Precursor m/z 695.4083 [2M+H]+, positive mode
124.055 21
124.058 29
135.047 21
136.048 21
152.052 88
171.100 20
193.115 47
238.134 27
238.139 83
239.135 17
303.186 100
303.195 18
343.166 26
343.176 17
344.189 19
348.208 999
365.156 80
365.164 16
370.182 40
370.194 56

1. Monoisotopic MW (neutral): 347.2009
2. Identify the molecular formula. C19H26FN3O2
3. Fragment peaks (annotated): 348.208 C19H27FN3O2+
4. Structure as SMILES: C1CCCCC1C(=O)N1CCC(NC(C(N)=O)c2ccc(F)cc2)C1
5. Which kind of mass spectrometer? Bruker timsTOF Pro 2
6. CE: 20/40/60 eV combined
7. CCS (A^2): 263.8
